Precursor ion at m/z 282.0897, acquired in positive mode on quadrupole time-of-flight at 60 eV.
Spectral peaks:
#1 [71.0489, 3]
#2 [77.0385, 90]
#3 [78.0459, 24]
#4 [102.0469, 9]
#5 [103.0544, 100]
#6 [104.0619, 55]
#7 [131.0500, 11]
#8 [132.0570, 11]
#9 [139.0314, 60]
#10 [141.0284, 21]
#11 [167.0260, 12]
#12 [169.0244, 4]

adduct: [M+H]+
neutral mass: 281.0819
precursor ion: C14H17ClNO3+
fragments: 139.0314 C8H8Cl+; 103.0544 C8H7+; 77.0385 C6H5+
diagnostic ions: 77.0385 = phenyl
formula: C14H16ClNO3
rdbe: 7
groups: amide, benzene ring, aryl chloride
smiles: O=C(NCc1cc(Cl)cc2c1OCC2)C1CCCO1
